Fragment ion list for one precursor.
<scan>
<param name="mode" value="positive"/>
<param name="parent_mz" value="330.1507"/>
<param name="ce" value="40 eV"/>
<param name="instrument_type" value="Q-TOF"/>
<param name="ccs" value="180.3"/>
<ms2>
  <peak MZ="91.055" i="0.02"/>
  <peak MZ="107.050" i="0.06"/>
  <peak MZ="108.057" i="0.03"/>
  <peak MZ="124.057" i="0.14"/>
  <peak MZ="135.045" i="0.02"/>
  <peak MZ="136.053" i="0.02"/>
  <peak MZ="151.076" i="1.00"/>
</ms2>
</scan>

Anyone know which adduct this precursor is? [M+H]+. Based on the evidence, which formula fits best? C19H20FNO3. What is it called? 2-(3,4-dimethoxyphenyl)-1-(7-fluoro-1,2,3,4-tetrahydroquinolin-1-yl)ethan-1-one. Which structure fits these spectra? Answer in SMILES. COc1ccc(CC(=O)N2CCCc3ccc(F)cc32)cc1OC.
